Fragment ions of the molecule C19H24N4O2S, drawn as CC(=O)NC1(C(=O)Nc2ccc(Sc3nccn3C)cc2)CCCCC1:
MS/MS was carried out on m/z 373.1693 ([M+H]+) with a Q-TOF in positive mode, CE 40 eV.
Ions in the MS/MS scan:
83.0607 : 44 (C4H7N2+);
93.0576 : 94 (C6H7N+);
98.0968 : 1000 (C6H12N+);
113.0172 : 157 (C4H5N2S+);
140.1076 : 181 (C8H14NO+);
206.0752 : 514 (C10H12N3S+);
208.0709 : 32;
230.0750 : 29 (C12H12N3S+);
232.0545 : 34 (C11H10N3OS+);
314.1320 : 37 (C17H20N3OS+)
Collision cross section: 199.3
